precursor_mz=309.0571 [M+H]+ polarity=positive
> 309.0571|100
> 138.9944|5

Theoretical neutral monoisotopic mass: 308.0499
Write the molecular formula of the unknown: C13H13ClN4OS
What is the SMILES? CSc1nnc2n1CCCN2C(=O)c1ccc(Cl)cc1
MS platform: Orbitrap ID-X
Collision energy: 15% (normalized)
